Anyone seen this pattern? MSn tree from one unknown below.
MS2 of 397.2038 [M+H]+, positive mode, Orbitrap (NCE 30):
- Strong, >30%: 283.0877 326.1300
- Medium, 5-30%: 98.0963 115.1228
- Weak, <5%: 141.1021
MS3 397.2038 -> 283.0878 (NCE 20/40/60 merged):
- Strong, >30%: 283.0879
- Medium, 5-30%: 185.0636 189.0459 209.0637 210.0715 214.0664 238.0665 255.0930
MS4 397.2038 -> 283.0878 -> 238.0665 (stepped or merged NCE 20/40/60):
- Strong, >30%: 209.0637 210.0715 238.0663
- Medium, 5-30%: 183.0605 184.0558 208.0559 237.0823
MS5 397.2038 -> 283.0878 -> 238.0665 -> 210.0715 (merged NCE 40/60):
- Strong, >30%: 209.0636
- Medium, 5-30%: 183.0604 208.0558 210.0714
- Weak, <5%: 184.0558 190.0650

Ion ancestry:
C22H26FN4O2+ -(C6H14N2)-> C16H12FN2O2+ -(CH3NO)-> C15H9FNO+ -(CO)-> C14H9FN+
Which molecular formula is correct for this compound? C22H25FN4O2. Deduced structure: Cc1[nH]c(C=C2C(=O)Nc3ccc(F)cc32)c(C)c1C(=O)NCCN1CCCC1. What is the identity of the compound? Toceranib.
